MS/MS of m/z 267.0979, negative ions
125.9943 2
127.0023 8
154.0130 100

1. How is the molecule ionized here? [M-H]-
2. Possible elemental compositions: C13H17FN2OS (+2.3 ppm), C18H14F2 (-4.4 ppm), C12H22ClFOS (-4.5 ppm); 24 CHNOPSFCl formulas within 10 ppm
3. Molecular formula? C13H17FN2OS
4. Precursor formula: C13H16FN2OS-
5. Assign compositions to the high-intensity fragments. 154.0130 C7H5FNS-, 127.0023 C6H4FS-
6. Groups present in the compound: amide; aniline nitrogen; thioether; benzene ring; aryl fluoride
7. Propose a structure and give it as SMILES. CSc1ccc(NCC(=O)NCC2CC2)cc1F
8. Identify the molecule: N-(cyclopropylmethyl)-2-{[3-fluoro-4-(methylsulfanyl)phenyl]amino}acetamide
9. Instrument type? Bruker timsTOF Pro 2
10. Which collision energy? 40 eV
11. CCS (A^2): 166.9
